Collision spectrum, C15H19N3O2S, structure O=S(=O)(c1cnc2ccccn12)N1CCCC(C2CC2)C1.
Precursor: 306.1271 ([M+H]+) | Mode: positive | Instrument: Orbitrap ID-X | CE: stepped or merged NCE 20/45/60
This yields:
+++, over 30% | 306.1271 [C15H20N3O2S+]	119.0600 [C7H7N2+]	118.0522 [C7H6N2+]
++, 5 to 30% | 96.0440	124.1116 [C8H14N+]	79.0413 [C5H5N+]
+, up to 5% | 134.0472	67.0539 [C5H7+]	198.0330 [C7H8N3O2S+]	78.0335	96.0804 [C6H10N+]	82.0647 [C5H8N+]
